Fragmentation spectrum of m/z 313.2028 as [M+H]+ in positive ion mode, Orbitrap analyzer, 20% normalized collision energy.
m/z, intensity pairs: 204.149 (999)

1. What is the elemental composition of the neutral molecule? C18H24N4O
2. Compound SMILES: Cc1cc(OCC2CCN(c3ncnc(C)c3C)CC2)ccn1
